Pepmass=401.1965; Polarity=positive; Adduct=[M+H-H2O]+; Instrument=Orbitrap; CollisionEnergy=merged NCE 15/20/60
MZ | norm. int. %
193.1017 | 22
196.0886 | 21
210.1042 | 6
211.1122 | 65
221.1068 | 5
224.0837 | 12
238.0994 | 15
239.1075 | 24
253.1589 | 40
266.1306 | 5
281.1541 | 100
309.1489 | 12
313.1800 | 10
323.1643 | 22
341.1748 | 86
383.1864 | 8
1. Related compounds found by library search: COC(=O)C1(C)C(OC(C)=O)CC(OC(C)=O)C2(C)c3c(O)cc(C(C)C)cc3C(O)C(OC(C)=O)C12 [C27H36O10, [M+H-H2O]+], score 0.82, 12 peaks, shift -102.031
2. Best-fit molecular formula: C23H30O7
3. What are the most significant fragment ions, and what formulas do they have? 341.1748 C21H25O4+, 323.1643 C21H23O3+, 281.1541 C19H21O2+, 253.1589 C18H21O+, 239.1075 C16H15O2+, 211.1122 C15H15O+, 196.0886 C14H12O+, 193.1017 C15H13+
4. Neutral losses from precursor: C2H4O2 (acetic acid) to 341.1748
5. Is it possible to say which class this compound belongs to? Diterpenoids
6. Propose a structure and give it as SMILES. COC(=O)C1(C)CCC(=O)C2(C)c3c(O)cc(C(C)C)cc3C(O)C(OC(C)=O)C12
